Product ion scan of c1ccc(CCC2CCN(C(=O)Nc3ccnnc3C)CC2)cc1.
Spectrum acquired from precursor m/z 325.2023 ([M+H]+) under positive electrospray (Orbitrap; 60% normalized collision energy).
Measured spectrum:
large [over 30%]:
91.0539 [C7H7+], 117.0697 [C9H9+], 136.0504 [C6H6N3O+]
medium [5 to 30%]:
105.0696 [C8H9+], 111.0551 [C5H7N2O+], 129.0696 [C10H9+], 131.0854 [C10H11+], 145.1011 [C11H13+], 190.1592 [C13H20N+]
small [up to 5%]:
81.0444 [C4H5N2+], 108.0554 [C5H6N3+], 115.0540 [C9H7+], 143.0854 [C11H11+]
